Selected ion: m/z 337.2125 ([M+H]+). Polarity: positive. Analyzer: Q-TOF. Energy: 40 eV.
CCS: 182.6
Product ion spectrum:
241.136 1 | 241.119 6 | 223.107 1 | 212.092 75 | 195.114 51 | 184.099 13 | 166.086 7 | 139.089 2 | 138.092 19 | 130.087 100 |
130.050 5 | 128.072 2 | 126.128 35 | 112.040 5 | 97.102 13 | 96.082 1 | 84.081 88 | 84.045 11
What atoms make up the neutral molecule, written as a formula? C18H28N2O4
Substructures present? carboxylic acid; amide; lactam; piperidine
Please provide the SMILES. O=C(O)C1CCCCN1C(=O)C1CC(=O)N(C2CCCCCC2)C1
State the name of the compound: 1-(1-cycloheptyl-5-oxopyrrolidine-3-carbonyl)piperidine-2-carboxylic acid
